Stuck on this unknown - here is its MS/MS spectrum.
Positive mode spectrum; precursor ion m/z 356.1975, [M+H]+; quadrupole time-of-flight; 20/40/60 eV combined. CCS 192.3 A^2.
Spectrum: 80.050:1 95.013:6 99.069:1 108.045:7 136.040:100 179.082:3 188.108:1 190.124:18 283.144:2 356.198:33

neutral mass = 355.1896
precursor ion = C20H26N3O3+
fragments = 190.124 C12H16NO+, 179.082 C9H11N2O2+, 136.040 C7H6NO2+, 108.045 C6H6NO+, 95.013 C5H3O2+
formula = C20H25N3O3
rdbe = 10
groups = amide; tertiary amine; benzene ring; pyridine; morpholine
smiles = c1(C2C(CN(C)C(=O)c3ccc(=O)n(C)c3)OCCN2C)ccccc1
